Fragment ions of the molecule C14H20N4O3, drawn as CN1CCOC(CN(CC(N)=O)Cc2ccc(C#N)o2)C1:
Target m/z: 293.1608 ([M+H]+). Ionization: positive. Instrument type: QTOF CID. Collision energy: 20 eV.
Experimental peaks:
82.067,2
88.076,2
100.075,4
106.029,19
112.078,2
113.072,3
114.092,29
129.102,7
135.055,2
142.101,3
149.071,57
150.070,3
192.076,4
192.080,4
266.152,9
293.161,100
